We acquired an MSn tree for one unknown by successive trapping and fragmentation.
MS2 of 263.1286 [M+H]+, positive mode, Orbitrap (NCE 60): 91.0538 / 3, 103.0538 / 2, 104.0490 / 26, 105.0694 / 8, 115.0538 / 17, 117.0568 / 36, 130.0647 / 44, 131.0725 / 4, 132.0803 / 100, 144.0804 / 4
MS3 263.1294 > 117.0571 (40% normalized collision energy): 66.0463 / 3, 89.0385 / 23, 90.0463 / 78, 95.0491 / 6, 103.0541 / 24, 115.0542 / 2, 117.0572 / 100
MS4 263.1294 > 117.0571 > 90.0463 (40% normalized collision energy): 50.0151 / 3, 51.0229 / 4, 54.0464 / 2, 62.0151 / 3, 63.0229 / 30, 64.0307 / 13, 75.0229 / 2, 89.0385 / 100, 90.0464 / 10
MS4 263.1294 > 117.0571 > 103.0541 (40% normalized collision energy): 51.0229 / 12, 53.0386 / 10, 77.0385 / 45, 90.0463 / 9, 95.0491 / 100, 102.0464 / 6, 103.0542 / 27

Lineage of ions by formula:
C16H15N4+ -(C8H8N3)-> C8H7N+ -(CHN)-> C7H6+
C16H15N4+ -(C8H8N3)-> C8H7N+ -(N)-> C8H7+
formula	C16H14N4
smiles	N#Cc1cccc(N2CCC=C(c3ccncc3)C2)n1
